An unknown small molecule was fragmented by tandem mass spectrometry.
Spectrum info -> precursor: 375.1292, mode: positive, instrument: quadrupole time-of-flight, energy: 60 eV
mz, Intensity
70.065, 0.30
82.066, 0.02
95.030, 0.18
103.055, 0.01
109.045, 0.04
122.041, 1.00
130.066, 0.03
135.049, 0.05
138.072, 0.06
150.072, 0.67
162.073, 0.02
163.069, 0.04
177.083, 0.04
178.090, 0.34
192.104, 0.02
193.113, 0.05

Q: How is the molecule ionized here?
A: [M+H]+
Q: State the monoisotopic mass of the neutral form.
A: 374.1213
Q: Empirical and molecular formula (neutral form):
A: C18H19FN4O2S
Q: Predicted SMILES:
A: O=S1(=O)NC(CN2CCN(c3ccc(F)cc3)CC2)=Nc2ccccc21
